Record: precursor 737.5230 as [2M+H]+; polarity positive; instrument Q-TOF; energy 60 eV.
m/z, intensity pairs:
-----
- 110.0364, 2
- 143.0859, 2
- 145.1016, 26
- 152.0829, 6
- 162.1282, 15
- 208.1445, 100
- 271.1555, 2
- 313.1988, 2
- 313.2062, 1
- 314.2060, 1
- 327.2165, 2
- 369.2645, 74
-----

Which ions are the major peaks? 369.2645 C22H33N4O+, 208.1445 C11H18N3O+, 162.1282 C11H16N+, 152.0829 C7H10N3O+, 145.1016 C11H13+. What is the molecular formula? C22H32N4O. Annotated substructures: urea, benzene ring, pyrazole. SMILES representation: Cc1ccc(CC2CN(C(=O)Nc3cnn(CC(C)C)c3C(C)C)C2)cc1.
